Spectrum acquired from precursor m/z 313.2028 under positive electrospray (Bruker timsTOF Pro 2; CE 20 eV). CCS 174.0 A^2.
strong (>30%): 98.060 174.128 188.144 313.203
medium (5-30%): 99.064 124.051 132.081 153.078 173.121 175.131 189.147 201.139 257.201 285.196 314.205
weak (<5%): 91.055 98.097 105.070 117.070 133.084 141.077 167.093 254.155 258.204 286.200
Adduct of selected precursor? [M+H]+
Formula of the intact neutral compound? C18H24N4O
Can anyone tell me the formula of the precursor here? C18H25N4O+
Key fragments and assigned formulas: 188.144 C13H18N+; 174.128 C12H16N+; 173.121 C12H15N+
From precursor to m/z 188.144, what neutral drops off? C5H7N3O
Inferred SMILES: Cc1c(C(=O)N2CCC(C)(C)C(c3ccccc3)C2)nnn1C
